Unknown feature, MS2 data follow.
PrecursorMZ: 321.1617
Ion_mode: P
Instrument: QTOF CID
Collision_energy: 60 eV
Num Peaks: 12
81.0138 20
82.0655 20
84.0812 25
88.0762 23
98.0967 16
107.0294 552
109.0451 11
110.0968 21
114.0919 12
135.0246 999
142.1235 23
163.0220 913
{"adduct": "[M+H]+", "formula": "C17H21FN2O3", "smiles": "COCCN1CCC(NC(=O)c2ccc(F)c3occc23)CC1"}
